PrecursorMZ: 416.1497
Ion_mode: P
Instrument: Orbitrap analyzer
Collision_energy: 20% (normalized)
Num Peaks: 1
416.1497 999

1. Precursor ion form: [M+H]+
2. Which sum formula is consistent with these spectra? C18H21N7O3S
3. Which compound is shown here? N-{4-[(4-{3-METHYL-[1,2,4]TRIAZOLO[4,3-B]PYRIDAZIN-7-YL}PIPERAZIN-1-YL)SULFONYL]PHENYL}ACETAMIDE
4. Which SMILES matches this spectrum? CC(=O)Nc1ccc(S(=O)(=O)N2CCN(c3cnn4c(C)nnc4c3)CC2)cc1
